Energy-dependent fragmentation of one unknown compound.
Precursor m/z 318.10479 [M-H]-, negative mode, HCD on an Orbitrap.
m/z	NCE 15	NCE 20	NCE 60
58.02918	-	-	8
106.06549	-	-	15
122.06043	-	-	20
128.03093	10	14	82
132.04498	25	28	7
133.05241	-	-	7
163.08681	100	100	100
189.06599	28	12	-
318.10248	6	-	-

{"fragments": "189.06599 C10H9N2O2-, 163.08681 C9H11N2O-, 132.04498 C8H6NO-, 128.03093 C6H4F2N-, 122.06043 C7H8NO-, 106.06549 C7H8N-", "formula": "C16H15F2N3O2", "smiles": "CNC(=O)Cc1ccc(NC(=O)Nc2c(F)cccc2F)cc1"}
